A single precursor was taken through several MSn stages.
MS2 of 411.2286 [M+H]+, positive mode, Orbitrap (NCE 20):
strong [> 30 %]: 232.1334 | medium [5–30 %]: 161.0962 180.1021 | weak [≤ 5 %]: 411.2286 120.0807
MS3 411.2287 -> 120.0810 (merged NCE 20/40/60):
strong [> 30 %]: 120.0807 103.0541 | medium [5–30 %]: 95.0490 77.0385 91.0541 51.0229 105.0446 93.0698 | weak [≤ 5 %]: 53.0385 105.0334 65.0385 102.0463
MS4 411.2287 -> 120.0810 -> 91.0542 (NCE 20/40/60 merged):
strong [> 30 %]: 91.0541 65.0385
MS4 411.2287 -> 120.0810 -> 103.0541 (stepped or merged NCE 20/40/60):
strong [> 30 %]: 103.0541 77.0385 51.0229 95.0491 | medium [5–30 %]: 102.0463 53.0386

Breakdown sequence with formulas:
C24H31N2O4+ -(C16H21NO4)-> C8H10N+ -(CH3N)-> C7H7+
C24H31N2O4+ -(C16H21NO4)-> C8H10N+ -(H3N)-> C8H7+
1. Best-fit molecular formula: C24H30N2O4
2. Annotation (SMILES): COC(=O)C(Cc1ccccc1)NC(=O)CCNC(=O)c1ccc(C(C)(C)C)cc1
